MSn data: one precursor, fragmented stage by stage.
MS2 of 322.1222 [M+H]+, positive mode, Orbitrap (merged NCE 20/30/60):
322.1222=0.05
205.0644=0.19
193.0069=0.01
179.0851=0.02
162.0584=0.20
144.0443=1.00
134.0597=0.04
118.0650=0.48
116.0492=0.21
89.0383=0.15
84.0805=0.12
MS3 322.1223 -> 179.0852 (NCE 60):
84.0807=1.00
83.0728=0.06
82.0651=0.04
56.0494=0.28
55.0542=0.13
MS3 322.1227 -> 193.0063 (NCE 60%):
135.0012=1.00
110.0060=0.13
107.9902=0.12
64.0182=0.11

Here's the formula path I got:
C15H20N3O3S+ -(C9H5NO)-> C6H15N2O2S+
- Which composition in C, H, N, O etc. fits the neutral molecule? C15H19N3O3S
- Propose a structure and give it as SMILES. c1ccc2[nH]c(C(=O)NC3CCCN(S(C)(=O)=O)C3)cc2c1
